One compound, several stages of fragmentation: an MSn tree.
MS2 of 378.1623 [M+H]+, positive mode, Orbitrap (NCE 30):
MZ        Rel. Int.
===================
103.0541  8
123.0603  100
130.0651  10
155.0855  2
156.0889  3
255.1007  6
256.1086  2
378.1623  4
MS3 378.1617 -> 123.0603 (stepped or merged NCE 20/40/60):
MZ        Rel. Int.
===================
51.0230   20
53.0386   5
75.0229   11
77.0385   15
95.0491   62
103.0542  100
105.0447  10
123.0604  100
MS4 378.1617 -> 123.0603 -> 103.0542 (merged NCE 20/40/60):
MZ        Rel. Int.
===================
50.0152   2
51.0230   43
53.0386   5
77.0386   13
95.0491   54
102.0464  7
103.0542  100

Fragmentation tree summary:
C22H21FN3O2+ -(C14H13N3O2)-> C8H8F+ -(FH)-> C8H7+
Q: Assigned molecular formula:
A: C22H20FN3O2
Q: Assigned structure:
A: Cc1[nH]c2ccccc2c1C1=C(NCCc2ccc(F)cc2)C(=O)N(C)C1=O
Q: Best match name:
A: IM-12
